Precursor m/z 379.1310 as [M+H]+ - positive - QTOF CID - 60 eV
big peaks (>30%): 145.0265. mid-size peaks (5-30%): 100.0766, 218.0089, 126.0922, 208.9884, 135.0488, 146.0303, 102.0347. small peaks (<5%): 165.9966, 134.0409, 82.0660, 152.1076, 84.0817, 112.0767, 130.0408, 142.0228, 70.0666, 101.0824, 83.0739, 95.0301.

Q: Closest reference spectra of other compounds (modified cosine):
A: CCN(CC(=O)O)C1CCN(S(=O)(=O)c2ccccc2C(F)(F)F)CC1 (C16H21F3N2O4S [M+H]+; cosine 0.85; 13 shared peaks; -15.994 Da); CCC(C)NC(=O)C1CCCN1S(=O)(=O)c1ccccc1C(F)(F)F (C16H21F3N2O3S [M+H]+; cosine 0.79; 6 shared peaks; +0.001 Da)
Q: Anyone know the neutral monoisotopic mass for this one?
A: 378.1225
Q: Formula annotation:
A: C16H21F3N2O3S
Q: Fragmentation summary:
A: 208.9884 C7H4F3O2S+; 145.0265 C7H4F3+; 126.0922 C7H12NO+; 100.0766 C5H10NO+
Q: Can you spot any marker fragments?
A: 100.0766 = methylene-morpholinium
Q: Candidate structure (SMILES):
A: O=S(=O)(c1ccccc1C(F)(F)F)N1CCCC1CN1CCOCC1
